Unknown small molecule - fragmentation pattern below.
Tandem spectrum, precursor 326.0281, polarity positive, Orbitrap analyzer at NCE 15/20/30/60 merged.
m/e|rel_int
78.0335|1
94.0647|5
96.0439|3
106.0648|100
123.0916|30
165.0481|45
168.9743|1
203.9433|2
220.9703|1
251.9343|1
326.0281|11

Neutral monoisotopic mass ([M+H]+): 326.0281 - 1.0073 = 325.0208 Da
Considering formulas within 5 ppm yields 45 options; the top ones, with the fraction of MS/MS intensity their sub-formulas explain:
C14H13Cl2N3S +0.3 ppm, 98%
C9H12FN3O5S2 +1.8 ppm, 99%
C11H11Cl2F2N3O2 +3.6 ppm, 99%
Fragment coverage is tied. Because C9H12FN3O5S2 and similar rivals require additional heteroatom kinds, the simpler C14H13Cl2N3S is chosen (+0.3 ppm; RDBE 9).
Subformula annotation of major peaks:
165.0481 C8H9N2S+, loss of C6H5Cl2N
123.0916 C7H11N2+, loss of C7H3Cl2NS
106.0648 C7H8N+, loss of C7H6Cl2N2S
94.0647 C6H8N+, loss of C8H6Cl2N2S
Output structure S=C(NCCc1ccccn1)Nc1ccc(Cl)c(Cl)c1, formula C14H13Cl2N3S.
